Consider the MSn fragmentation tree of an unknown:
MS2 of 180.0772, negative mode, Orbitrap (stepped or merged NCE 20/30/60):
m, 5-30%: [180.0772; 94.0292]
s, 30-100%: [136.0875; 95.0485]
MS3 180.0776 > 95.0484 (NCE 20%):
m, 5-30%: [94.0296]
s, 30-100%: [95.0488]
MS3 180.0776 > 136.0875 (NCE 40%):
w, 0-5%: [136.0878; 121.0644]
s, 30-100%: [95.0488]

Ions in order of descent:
C8H10N3O2- -(C4H5O2)-> C4H5N3-
C8H10N3O2- -(CO2)-> C7H10N3-
Adduct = [M-H]-
Formula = C8H11N3O2
Smiles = Cc1nc2n(n1)CC(C(=O)O)CC2
